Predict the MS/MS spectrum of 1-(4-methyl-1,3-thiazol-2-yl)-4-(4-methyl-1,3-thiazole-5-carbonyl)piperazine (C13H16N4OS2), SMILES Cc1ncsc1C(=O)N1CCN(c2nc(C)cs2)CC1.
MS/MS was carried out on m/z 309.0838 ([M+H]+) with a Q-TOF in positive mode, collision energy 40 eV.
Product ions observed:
dominant (>30%): m/z 126.0014 [C5H4NOS+]
intermediate (5-30%): m/z 98.0064 [C4H4NS+], 127.9972, 70.9952
CCS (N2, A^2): 169.9
